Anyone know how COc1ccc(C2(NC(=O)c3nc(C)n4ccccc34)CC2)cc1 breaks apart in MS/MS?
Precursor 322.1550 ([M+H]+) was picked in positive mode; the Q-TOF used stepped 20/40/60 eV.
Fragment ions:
DOMINANT (30-100%):
147.081 [C10H11O+], 159.056 [C9H7N2O+]
INTERMEDIATE (5-30%):
91.055 [C7H7+], 104.055, 105.046, 115.055 [C9H7+], 119.038, 131.059 [C8H7N2+]
MINOR (0-5%):
90.035, 107.050 [C7H7O+], 117.070 [C9H9+], 119.086 [C9H11+]
Ion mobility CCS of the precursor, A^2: 180.0
